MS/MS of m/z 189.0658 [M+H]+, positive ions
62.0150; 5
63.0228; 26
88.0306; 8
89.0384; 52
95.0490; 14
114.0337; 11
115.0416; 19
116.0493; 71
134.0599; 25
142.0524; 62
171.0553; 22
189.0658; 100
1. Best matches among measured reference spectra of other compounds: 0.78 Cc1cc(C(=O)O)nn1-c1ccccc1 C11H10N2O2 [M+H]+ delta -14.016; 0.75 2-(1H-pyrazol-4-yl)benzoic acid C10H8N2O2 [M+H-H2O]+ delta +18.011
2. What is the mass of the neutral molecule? 188.0586
3. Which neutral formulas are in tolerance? C10H8N2O2 (-0.3 ppm), C7H12ClF3 (+3.0 ppm), C5H9ClN6 (+4.3 ppm)
4. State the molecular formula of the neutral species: C10H8N2O2
5. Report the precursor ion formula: C10H9N2O2+
6. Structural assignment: O=C(O)c1ccn(-c2ccccc2)n1
7. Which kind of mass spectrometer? Orbitrap ID-X, MSn scans merged into one pseudo-MS2
8. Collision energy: NCE 20/40/60 merged
